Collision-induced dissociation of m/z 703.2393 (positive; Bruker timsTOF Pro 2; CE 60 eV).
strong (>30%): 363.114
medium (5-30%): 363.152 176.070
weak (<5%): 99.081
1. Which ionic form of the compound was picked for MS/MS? [2M+Na]+
2. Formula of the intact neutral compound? C19H20N2O2S
3. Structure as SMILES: Cc1csc(C2(NC(=O)c3oc4ccccc4c3C)CCCC2)n1
